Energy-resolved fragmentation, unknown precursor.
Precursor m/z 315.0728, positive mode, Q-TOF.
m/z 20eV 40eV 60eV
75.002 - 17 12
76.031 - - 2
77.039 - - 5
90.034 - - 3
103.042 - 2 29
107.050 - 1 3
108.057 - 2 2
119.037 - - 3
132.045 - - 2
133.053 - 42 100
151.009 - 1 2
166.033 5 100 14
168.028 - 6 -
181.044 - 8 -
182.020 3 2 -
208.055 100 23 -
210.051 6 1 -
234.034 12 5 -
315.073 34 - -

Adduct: [M+H]+
Fragments: 234.034 C10H8N3O2S+
Formula: C12H12F2N4O2S
Smiles: COc1cccc(-c2nsc(NC(=O)NCC(F)F)n2)c1
Name: 3-(2,2-difluoroethyl)-1-[3-(3-methoxyphenyl)-1,2,4-thiadiazol-5-yl]urea
